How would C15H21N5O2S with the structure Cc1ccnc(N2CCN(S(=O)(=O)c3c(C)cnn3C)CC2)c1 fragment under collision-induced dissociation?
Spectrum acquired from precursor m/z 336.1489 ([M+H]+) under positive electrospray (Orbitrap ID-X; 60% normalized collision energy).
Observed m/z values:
81.057 3
108.068 21 C6H8N2+
109.076 100 C6H9N2+
110.060 9
121.076 34 C7H9N2+
133.076 8 C8H9N2+
135.091 13 C8H11N2+
147.091 7 C9H11N2+
